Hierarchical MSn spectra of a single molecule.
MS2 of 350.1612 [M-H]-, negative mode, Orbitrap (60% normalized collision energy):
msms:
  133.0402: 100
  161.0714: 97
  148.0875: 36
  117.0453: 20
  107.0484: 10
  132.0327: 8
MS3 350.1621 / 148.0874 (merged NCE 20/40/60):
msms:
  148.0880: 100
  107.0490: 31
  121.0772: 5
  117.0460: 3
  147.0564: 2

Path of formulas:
C19H20N5O2-, minus C11H10N2O2 gives C8H10N3-
Assigned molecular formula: C19H21N5O2. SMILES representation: O=C(Cn1c(=O)n(CC)c2ccccc21)Nc1cnc(CC2CC2)nc1.
